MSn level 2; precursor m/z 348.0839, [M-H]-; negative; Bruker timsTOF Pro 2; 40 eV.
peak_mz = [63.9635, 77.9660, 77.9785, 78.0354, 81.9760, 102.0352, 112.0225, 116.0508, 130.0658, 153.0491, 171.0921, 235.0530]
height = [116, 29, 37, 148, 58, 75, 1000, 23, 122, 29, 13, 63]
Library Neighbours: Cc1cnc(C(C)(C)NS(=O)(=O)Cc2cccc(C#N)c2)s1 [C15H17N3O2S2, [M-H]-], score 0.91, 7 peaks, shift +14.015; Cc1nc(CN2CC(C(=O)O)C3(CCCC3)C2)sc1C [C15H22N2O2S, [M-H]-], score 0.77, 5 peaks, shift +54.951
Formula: C16H19N3O2S2
Fragments: 112.0225 C5H6NS-, 102.0352 C7H4N-, 63.9635 O2S-
Smiles: Cc1nc(C(C)(C)NS(=O)(=O)Cc2cccc(C#N)c2)sc1C
